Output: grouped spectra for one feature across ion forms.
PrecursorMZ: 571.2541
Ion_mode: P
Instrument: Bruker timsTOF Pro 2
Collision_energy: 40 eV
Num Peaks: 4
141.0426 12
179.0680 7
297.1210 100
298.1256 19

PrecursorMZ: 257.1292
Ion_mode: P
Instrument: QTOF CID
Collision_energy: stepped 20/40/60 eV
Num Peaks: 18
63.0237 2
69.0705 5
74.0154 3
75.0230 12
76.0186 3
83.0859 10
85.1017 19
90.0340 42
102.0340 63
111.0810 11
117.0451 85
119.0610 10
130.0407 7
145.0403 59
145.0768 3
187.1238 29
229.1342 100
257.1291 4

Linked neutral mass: 274.1324 from 571.2541 as [2M+Na]+; 274.1325 from 257.1292 as [M+H-H2O]+
Formula	C15H18N2O3
Fragments	from the [M+H-H2O]+ precursor, 229.1342 C14H17N2O+; 145.0403 C8H5N2O+; 117.0451 C7H5N2+; 102.0340 C7H4N+; 90.0340 C6H4N+
Smiles	CCC(CC)(CC(=O)Nc1cccc(C#N)c1)C(=O)O
